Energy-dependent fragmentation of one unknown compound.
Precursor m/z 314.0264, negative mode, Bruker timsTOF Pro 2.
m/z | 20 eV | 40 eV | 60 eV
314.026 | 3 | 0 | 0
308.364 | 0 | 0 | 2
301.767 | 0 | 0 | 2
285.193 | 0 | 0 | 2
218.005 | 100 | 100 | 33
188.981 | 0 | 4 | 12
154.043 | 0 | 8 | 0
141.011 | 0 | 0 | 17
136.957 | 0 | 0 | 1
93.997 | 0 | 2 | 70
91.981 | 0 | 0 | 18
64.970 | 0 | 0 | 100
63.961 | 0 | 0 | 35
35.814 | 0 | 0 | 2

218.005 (C8H9ClNO2S-) dominates at low energy and 64.970 (HO2S-) at high energy.
adduct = [M-H]-
formula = C13H14ClNO4S
smiles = CC#CCN(C)S(=O)(=O)c1cc(Cl)c(C)c(C(=O)O)c1
